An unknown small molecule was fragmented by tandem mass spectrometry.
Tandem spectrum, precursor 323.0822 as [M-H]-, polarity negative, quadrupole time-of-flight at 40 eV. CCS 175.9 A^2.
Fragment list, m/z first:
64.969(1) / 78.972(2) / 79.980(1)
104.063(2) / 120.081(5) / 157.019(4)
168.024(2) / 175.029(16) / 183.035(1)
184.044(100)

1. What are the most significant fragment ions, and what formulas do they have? 184.044 C8H10NO2S-, 175.029 C4H7N4O2S-, 157.019 C4H5N4OS-
2. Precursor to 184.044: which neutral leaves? C5H5N3O2
3. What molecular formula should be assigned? C13H16N4O4S
4. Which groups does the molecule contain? carboxylic acid; sulfonamide; benzene ring
5. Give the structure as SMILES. Cc1ccc(S(=O)(=O)NCc2cnn(C)n2)c(C)c1C(=O)O
6. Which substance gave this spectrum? 2,6-dimethyl-3-{[(2-methyl-2H-1,2,3-triazol-4-yl)methyl]sulfamoyl}benzoic acid
